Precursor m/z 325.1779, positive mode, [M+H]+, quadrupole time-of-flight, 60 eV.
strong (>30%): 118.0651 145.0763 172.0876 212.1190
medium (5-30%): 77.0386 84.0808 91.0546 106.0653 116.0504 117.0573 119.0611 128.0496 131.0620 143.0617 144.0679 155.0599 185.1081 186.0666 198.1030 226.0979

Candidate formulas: C19H23F3O (+1.6 ppm), C17H20N6O (+2.4 ppm), C22H22F2 (+5.1 ppm); 35 CHNOPSFCl formulas within 10 ppm. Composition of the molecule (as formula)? C17H20N6O. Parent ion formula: C17H21N6O+. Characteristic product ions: 77.0386 = phenyl. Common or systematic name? N-(3-tert-butyl-1-phenyl-1H-pyrazol-5-yl)-2-(1H-1,2,4-triazol-1-yl)acetamide. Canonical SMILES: CC(C)(C)c1cc(NC(=O)Cn2cncn2)n(-c2ccccc2)n1.
